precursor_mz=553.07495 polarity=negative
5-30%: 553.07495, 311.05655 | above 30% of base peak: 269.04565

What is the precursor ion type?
[M+Cl]-
Which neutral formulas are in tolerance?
C28H16FN6O2P (-0.2 ppm), C24H22O13 (-0.9 ppm), C16H29Cl2F4N4O2PS (-1.3 ppm); 311 CHNOPSFCl formulas within 5 ppm
Determine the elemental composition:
C24H22O13
Report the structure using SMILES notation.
c1cc(O)ccc1-c1cc(=O)c2c(O)cc(OC3OC(COC(=O)CC(=O)O)C(O)C(O)C3O)cc2o1
Name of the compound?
6''-Malonylcosmosiin
Known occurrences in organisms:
Chrysanthemum x morifolium
Instrument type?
Orbitrap ID-X
CE:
NCE 20
